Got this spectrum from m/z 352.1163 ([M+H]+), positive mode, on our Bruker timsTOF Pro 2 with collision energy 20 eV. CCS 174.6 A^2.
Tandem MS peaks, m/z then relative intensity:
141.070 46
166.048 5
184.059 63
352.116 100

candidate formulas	C9H18F4N5O3P (+1.9 ppm), C10H23F2N3O4S2 (-2.2 ppm), C18H16F3NO3 (+2.3 ppm), C11H19F2N7S2 (-6.0 ppm), C13H23ClN3O4P (-7.0 ppm); 89 CHNOPSFCl formulas within 10 ppm
formula	C18H16F3NO3
smiles	O=C(O)C1CN(C(=O)Cc2cccc3ccccc23)CC1C(F)(F)F
